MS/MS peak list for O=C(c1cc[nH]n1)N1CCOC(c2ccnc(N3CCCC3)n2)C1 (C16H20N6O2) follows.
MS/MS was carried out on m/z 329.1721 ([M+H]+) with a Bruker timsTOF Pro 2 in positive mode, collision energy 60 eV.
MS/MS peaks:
**S, >30%** 94.040	95.025
**M, 5-30%** 108.057	122.071	150.066	164.119	190.098	192.113
CCS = 178.6
